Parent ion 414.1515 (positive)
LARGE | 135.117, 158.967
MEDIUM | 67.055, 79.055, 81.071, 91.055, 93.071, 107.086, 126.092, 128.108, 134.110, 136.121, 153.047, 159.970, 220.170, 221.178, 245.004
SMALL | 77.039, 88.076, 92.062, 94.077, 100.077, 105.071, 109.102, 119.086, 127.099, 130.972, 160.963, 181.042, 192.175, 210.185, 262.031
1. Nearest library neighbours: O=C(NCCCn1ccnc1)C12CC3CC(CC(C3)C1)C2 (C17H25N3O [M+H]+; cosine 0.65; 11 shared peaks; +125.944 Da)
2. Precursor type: [M+H]+
3. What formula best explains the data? C20H28ClNO4S
4. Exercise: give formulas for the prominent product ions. 158.967 C6H4ClOS+, 135.117 C10H15+, 93.071 C7H9+
5. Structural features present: amide; sulfone; benzene ring; aryl chloride
6. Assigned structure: C(=O)(NCC1CCC2(CCCCC2)O1)C(C)(C)S(=O)(=O)c1ccc(Cl)cc1
7. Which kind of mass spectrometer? Bruker timsTOF Pro 2
8. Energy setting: 40 eV
9. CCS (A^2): 197.9
